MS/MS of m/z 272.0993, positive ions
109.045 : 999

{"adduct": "[M+H]+", "neutral_mass": "271.0921", "formula": "C15H11F2N3", "fragments": "109.045 C7H6F+", "smiles": "Fc1ccc(CNc2ncnc3ccc(F)cc23)cc1", "name": "Spautin-1", "instrument": "Orbitrap ID-X", "collision_energy": "45% (normalized)"}
